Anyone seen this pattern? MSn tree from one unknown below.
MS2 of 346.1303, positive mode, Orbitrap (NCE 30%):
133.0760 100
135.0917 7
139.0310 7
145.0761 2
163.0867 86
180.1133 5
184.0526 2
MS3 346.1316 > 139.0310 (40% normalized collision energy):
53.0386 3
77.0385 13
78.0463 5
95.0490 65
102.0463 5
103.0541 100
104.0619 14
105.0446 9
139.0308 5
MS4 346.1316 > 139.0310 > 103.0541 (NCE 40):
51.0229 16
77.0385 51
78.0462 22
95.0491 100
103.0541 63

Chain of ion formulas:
C18H21ClN3O2+ -(C10H13N3O2)-> C8H8Cl+ -(ClH)-> C8H7+
Note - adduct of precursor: [M+H]+
Best-fit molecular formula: C18H20ClN3O2
Elucidated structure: N(C(=O)CCc1cccc(Cl)c1)C1(c2ncccn2)CCOCC1
